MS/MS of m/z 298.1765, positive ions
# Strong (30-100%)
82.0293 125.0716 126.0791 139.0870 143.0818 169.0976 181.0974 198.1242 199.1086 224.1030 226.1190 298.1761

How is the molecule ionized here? [M+H]+
Candidate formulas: C14H23N3O4 (+1.2 ppm), C12H28FN3S2 (-5.5 ppm), C13H26F2NO2P (+7.7 ppm); 18 CHNOPSFCl formulas within 10 ppm
Neutral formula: C14H23N3O4
Label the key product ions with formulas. 226.1190 C10H16N3O3+; 224.1030 C10H14N3O3+; 198.1242 C9H16N3O2+; 126.0791 C6H10N2O+; 82.0293 C4H4NO+
Substructures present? amide, alcohol
Can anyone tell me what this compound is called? (2R)-2-hydroxy-3-methyl-1-(3-{[5-(propan-2-yl)-1,3,4-oxadiazol-2-yl]methoxy}azetidin-1-yl)butan-1-one
Can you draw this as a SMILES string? c1(COC2CN(C(=O)C(O)C(C)C)C2)nnc(C(C)C)o1
Instrument: Bruker timsTOF Pro 2
Energy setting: 40 eV
CCS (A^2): 170.1
